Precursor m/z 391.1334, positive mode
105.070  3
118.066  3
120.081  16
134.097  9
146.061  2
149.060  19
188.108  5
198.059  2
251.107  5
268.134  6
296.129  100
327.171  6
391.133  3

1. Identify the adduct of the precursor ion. [M+H]+
2. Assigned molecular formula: C19H22N2O5S
3. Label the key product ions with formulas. 296.129 C18H18NO3+; 149.060 C9H9O2+; 120.081 C8H10N+
4. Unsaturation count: 10
5. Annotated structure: CNS(=O)(=O)Cc1ccccc1CNC(=O)C1Oc2ccccc2OC1C
6. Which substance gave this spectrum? 3-methyl-N-({2-[(methylsulfamoyl)methyl]phenyl}methyl)-2,3-dihydro-1,4-benzodioxine-2-carboxamide
7. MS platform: Bruker timsTOF Pro 2
8. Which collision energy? 20 eV
9. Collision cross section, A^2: 187.1
